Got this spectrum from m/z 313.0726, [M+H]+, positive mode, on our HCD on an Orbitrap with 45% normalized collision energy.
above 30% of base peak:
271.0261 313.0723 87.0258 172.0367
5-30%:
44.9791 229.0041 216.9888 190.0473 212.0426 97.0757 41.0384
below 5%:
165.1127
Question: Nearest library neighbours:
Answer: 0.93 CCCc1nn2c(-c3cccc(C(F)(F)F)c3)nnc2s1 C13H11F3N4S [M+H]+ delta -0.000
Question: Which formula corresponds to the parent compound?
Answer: C17H13ClN2O2
Question: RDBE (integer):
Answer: 12
Question: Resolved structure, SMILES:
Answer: CN(C(=O)Oc1ccc(Cl)c2cccnc12)c1ccccc1
